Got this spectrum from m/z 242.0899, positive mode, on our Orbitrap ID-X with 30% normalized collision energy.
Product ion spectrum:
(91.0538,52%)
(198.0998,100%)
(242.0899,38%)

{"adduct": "[M+Na]+", "formula": "C11H13N3O2", "fragments": "198.0998 C10H13N3Na+", "smiles": "n1nc(CC(C)C)n2cccc(C(=O)O)c12"}
